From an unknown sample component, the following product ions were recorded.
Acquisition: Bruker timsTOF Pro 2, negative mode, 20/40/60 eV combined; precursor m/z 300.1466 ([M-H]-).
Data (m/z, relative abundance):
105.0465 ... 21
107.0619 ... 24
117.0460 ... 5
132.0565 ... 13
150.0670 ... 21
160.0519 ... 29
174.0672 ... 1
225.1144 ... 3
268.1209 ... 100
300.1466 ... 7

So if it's [M-H]-, the molecule itself is 300.1466 + 1.0073 = 301.1539 Da.
10 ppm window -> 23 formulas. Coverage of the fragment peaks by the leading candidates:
C15H19N5O2 0.0 ppm, 100%
C7H21ClFN9O -0.9 ppm, 60%
C12H20FN5O3 -3.8 ppm, 86%
C13H24N3O3P -5.5 ppm, 85%
C14H24ClN3O2 -6.1 ppm, 76%
The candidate C15H19N5O2 wins on explained fragment intensity; error 0.0 ppm, RDBE 9.
Working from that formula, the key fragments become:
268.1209 C14H14N5O-, loss of methanol (CH4O)
160.0519 C8H6N3O-, loss of C7H12N2O
150.0670 C7H8N3O-, loss of C8H10N2O
132.0565 C7H6N3-, loss of C8H12N2O2
117.0460 C7H5N2-, loss of C8H13N3O2
107.0619 C6H7N2-, loss of C9H11N3O2
105.0465 C6H5N2-, loss of C9H13N3O2
Putative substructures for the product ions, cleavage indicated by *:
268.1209 *C1CC(c2ncc[nH]2)N(C(=O)c2cnc(C)nc2C)C1
132.0565 *C1CC(c2ncc[nH]2)N(*)C1
107.0619 *c1cnc(C)nc1C
105.0465 *c1cnc(C)nc1C
Formula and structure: C15H19N5O2; COC1CC(c2ncc[nH]2)N(C(=O)c2cnc(C)nc2C)C1
